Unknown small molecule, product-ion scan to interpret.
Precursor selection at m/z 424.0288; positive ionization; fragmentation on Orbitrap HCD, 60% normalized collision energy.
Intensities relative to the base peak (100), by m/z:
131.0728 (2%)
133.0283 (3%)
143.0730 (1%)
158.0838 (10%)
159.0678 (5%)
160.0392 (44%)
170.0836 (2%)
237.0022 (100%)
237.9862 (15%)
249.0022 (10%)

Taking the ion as [M+H]+, the neutral mass is 424.0288 - 1.0073 = 423.0215 Da.
The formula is C20H14BrN3O3 (-0.8 ppm, RDBE 15).
Assigned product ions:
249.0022 C11H10BrN2+, loss of C9H5NO3
237.0022 C10H10BrN2+, loss of C10H5NO3
160.0392 C9H6NO2+, loss of C11H9BrN2O
158.0838 C10H10N2+, loss of C10H5BrNO3
133.0283 C8H5O2+, loss of C12H10BrN3O
The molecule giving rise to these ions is Cc1cc(NC(=O)CN2C(=O)c3ccccc3C2=O)c2cc(Br)ccc2n1 (C20H14BrN3O3).
